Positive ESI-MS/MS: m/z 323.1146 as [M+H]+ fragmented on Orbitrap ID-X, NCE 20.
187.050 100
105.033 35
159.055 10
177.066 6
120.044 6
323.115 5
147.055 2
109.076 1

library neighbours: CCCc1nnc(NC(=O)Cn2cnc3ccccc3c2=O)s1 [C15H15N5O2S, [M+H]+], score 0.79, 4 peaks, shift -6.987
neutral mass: 322.1066
candidate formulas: C10H14N10OS (+0.1 ppm), C16H22Cl2F2 (+2.1 ppm), C17H14N4O3 (+2.3 ppm), C9H18F4N4O2S (-4.1 ppm); 32 CHNOPSFCl formulas within 5 ppm
formula: C17H14N4O3
precursor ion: C17H15N4O3+
fragments: 187.050 C10H7N2O2+; 159.055 C9H7N2O+; 105.033 C7H5O+
smiles: O=C(Cn1cnc2ccccc2c1=O)NNC(=O)c1ccccc1
